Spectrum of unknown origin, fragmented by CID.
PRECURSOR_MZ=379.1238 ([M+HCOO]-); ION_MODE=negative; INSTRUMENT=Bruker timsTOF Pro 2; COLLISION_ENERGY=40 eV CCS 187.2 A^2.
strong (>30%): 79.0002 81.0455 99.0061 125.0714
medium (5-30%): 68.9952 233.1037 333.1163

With [M+HCOO]- as the ion type, we get M = 379.1238 - 44.9982 = 334.1256.
Mass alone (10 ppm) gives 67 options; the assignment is C13H17F3N4O3, error +1.0 ppm, RDBE 6.
Fragment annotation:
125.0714 C6H9N2O-, loss of C8H9F3N2O4
99.0061 C2H2F3O-, loss of C12H16N4O4
81.0455 C4H5N2-, loss of C10H13F3N2O5
79.0002 C2HF2O-, loss of C12H17FN4O4
68.9952 CF3-, loss of C13H18N4O5
Cleavage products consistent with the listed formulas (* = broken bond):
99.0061 *OCC(F)(F)F
81.0455 *c1cnn(C)c1
68.9952 *C(F)(F)F
The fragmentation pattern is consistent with n1(C)cc(C(=O)NC2CCN(C(=O)OCC(F)(F)F)CC2)cn1, formula C13H17F3N4O3.
